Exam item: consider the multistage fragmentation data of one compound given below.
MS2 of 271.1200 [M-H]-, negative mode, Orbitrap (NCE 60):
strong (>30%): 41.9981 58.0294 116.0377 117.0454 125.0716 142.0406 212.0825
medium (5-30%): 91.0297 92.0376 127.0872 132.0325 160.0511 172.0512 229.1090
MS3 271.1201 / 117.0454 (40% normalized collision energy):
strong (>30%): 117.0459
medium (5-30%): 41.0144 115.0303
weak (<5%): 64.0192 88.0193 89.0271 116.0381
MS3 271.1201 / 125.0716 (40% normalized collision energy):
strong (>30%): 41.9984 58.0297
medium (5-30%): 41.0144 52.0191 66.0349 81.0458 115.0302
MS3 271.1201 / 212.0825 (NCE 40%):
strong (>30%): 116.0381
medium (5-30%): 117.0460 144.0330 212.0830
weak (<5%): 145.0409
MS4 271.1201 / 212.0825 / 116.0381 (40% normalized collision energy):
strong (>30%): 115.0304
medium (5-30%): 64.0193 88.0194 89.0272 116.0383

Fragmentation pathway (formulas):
C14H15N4O2-, minus C7H10N2O2 gives C7H5N2-
C14H15N4O2-, minus C8H6N2O gives C6H9N2O-
C14H15N4O2-, minus C2H5NO gives C12H10N3O-, minus C5H6NO gives C7H4N2-
Question: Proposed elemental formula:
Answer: C14H16N4O2
Question: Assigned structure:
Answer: CC(=O)NC1CCN(C(=O)c2ccc3nc[nH]c3c2)C1
